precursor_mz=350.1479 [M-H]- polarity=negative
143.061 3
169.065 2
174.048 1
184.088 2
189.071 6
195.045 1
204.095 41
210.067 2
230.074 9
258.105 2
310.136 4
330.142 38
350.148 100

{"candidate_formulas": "C18H20F3N3O (-1.9 ppm), C10H22ClF4N7 (-2.7 ppm), C10H21F4N5O4 (+6.3 ppm); 51 CHNOPSFCl formulas within 10 ppm", "formula": "C18H20F3N3O", "fragments": "330.142 C18H18F2N3O-, 310.136 C18H17FN3O-, 230.074 C12H9FN3O-, 204.095 C11H11FN3-", "neutral_losses": "FH (hydrogen fluoride) to 330.142", "smiles": "Cc1cc(C)n(-c2ccc(NC(=O)C3CCC(F)(F)CC3)cc2F)n1", "instrument": "Bruker timsTOF Pro 2", "collision_energy": "stepped 20/40/60 eV", "ccs": "199.7"}
